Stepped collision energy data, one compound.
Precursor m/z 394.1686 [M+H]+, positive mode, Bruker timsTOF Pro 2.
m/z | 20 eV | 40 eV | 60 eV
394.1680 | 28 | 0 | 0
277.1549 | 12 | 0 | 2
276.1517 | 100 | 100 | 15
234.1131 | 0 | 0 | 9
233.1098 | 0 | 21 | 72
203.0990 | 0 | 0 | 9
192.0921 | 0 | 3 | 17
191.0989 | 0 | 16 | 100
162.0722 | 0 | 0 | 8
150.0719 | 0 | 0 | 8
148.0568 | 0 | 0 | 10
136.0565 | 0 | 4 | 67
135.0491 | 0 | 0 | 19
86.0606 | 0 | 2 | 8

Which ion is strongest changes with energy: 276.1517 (C15H19FN3O+) at the low end, 191.0989 (C11H12FN2+) at the high end.
MS2 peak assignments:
276.1517 C15H19FN3O+, 233.1098 C13H14FN2O+, 191.0989 C11H12FN2+
Candidate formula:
C21H20FN5O2
What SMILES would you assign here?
c1ccc(-n2nc(C)c(C3COCCN3C(=O)c3ccc(C#N)[nH]3)c2C)c(F)c1
